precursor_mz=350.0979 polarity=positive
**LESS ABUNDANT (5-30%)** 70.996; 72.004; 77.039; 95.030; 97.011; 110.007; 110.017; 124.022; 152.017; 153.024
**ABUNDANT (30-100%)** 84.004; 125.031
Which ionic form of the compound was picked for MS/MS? [M+H]+. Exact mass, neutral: 349.0896. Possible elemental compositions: C9H22ClFN5O2PS (+0.5 ppm), C16H16FN3O3S (+2.8 ppm), C12H16FN3O8 (-4.4 ppm), C11H22F2NO5PS (-5.2 ppm), C13H18ClF2N5S (-9.5 ppm); 98 CHNOPSFCl formulas within 10 ppm. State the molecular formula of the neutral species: C16H16FN3O3S. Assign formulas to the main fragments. 95.030 C6H4F+. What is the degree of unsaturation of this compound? 10. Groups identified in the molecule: methoxy; benzene ring; thiazole; aryl fluoride. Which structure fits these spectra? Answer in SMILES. COc1cc(-c2noc(-c3sc(C(C)OC)nc3C)n2)ccc1F. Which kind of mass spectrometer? Bruker timsTOF Pro 2. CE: 60 eV. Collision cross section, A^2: 185.1.
